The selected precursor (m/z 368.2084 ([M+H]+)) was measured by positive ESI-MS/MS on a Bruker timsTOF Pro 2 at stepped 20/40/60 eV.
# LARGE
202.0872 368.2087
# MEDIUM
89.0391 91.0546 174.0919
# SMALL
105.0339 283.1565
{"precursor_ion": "C20H26N5O2+", "diagnostic_ions": "105.0339 = benzoyl; 91.0546 = benzyl/tropylium", "formula": "C20H25N5O2", "rdbe": "11", "groups": "amide; lactam; benzene ring; piperidine", "smiles": "O=C1CCCN1Cc1ccc(C(=O)N2CCC(Cn3cncn3)CC2)cc1"}
